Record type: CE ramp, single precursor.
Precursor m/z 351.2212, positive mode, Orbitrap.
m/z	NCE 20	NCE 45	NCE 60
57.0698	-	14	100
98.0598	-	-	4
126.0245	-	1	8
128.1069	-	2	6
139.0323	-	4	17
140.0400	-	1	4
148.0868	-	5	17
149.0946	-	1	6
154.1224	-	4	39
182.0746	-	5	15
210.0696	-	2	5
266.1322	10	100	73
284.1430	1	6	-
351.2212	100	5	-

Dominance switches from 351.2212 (C18H31N4OS+) to 57.0698 (C4H9+) across the collision energy range.
adduct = [M+H]+
formula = C18H30N4OS
smiles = CC(C)(C)C(=O)N1CCN(c2nc(CN3CCCCC3)cs2)CC1
name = 2,2-DIMETHYL-1-(4-{4-[(PIPERIDIN-1-YL)METHYL]-1,3-THIAZOL-2-YL}PIPERAZIN-1-YL)PROPAN-1-ONE
